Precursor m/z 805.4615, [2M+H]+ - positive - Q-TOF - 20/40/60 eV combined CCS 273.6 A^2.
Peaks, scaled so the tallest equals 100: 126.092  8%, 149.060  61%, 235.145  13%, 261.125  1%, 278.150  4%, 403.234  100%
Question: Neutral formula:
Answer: C21H30N4O4
Question: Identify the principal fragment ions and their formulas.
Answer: 403.234 C21H31N4O4+, 278.150 C14H20N3O3+, 235.145 C13H19N2O2+, 149.060 C9H9O2+, 126.092 C7H12NO+
Question: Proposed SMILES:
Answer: CCCN1CC(NC(=O)N2CCN(C(=O)c3ccc(C)c(OC)c3)CC2)CC1=O
Question: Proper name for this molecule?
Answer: 4-(3-methoxy-4-methylbenzoyl)-N-(5-oxo-1-propylpyrrolidin-3-yl)piperazine-1-carboxamide
